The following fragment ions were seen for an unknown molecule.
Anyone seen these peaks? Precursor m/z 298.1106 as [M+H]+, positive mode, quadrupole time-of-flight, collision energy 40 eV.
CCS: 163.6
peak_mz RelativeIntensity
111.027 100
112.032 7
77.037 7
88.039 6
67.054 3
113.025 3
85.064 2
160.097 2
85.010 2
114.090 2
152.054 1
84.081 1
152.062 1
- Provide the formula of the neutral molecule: C14H19NO4S
- Elucidated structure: CC(C(=O)N(CC(=O)O)C1CCOCC1)c1cccs1
